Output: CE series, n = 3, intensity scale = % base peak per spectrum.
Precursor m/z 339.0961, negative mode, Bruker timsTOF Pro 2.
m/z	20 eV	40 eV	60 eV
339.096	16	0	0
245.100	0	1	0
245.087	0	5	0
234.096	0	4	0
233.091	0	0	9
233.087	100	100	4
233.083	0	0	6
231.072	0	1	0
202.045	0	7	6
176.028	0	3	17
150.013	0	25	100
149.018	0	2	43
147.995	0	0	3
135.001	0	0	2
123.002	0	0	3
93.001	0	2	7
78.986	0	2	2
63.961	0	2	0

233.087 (C11H13N4S-) rules the low-energy spectrum, and 150.013 (C6H4N3S-) rules the high-energy one.
Q: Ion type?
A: [M-H]-
Q: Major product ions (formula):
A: 233.087 C11H13N4S-; 176.028 C8H6N3S-; 150.013 C6H4N3S-; 149.018 C7H5N2S-
Q: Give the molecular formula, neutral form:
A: C14H20N4O2S2
Q: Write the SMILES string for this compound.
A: CS(=O)(=O)CCN1CCC(Nc2ncnc3ccsc23)CC1
